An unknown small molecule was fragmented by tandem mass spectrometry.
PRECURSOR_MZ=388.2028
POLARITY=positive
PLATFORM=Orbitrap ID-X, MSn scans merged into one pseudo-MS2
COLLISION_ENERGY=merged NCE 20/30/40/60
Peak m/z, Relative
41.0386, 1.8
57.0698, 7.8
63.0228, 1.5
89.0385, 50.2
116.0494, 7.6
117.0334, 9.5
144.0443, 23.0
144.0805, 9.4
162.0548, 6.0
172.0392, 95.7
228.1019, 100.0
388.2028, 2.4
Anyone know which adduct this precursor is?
[M+H]+
Computed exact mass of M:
387.1947
Annotated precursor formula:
C24H26N3O2+
For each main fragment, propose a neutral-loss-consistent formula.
228.1019 C14H14NO2+, 172.0392 C10H6NO2+, 144.0443 C9H6NO+
Calculated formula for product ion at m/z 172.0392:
C10H6NO2+
Neutral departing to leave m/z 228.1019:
C10H12N2
Which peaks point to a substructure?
57.0698 = butyl cation
Formula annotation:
C24H25N3O2
Double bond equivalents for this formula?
14
Predicted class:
Isoquinolones and derivatives
Key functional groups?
amide, benzene ring, pyridine, indole
What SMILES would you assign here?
CC(C)Cn1cc(C(=O)NCCc2c[nH]c3ccccc23)c2ccccc2c1=O
